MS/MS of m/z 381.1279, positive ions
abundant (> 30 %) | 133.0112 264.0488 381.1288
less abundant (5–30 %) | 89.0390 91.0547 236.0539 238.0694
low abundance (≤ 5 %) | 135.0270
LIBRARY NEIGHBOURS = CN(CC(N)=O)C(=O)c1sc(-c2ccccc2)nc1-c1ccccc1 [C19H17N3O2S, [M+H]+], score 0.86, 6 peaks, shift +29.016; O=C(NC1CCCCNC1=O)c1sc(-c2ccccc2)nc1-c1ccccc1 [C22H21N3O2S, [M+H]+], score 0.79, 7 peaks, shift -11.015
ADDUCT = [M+H]+
FORMULA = C21H20N2O3S
SMILES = O=C(NCC1COCCO1)c1sc(-c2ccccc2)nc1-c1ccccc1
INSTRUMENT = Bruker timsTOF Pro 2
COLLISION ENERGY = 20/40/60 eV combined
CCS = 192.7
